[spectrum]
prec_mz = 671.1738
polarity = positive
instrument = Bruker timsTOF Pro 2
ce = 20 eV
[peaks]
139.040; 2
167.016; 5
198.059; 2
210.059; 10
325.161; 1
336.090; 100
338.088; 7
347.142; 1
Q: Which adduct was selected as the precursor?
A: [2M+H]+
Q: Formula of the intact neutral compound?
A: C16H17NO5S
Q: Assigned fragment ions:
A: 336.090 C16H18NO5S+; 210.059 C10H12NO2S+; 167.016 C8H7O2S+
Q: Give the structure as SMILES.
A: Cc1oc(CN(C)C(=O)c2cc3c(s2)CCOC3)cc1C(=O)O
